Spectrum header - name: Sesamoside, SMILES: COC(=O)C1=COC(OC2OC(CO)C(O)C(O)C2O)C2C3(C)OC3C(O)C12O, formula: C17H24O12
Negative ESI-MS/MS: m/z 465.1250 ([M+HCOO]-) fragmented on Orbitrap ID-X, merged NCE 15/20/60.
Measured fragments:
peaks <- data.frame(mz = c(44.9979, 127.0033, 159.0299, 179.0560, 239.0557, 257.0660, 401.1074, 419.1177),
  intensity = c(22, 19, 21, 23, 28, 100, 22, 17),
  annotation = c("CHO2-", "C5H3O4-", "C6H7O5-", "C6H11O6-", "C11H11O6-", "C11H13O7-", "C17H21O11-", "C17H23O12-"))
